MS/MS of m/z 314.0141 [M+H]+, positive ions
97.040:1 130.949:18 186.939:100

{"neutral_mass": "313.0062", "formula": "C11H12BrN3O3", "precursor_ion": "C11H13BrN3O3+", "fragments": "186.939 C6H4BrO2+, 130.949 C4H4Br+", "smiles": "CN(Cc1noc(C)n1)C(=O)c1oc(Br)cc1C", "instrument": "Bruker timsTOF Pro 2", "collision_energy": "40 eV", "ccs": "158.7"}
